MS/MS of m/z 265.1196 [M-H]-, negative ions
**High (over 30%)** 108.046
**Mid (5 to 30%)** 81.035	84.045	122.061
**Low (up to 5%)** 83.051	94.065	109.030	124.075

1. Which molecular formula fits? C13H18N2O4
2. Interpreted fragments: 122.061 C7H8NO-; 108.046 C6H6NO-; 81.035 C5H5O-
3. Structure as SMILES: Cc1nc(C2CC2)oc1C(=O)NC(C(=O)O)C(C)C
4. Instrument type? Bruker timsTOF Pro 2
5. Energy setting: 60 eV
6. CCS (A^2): 170.8
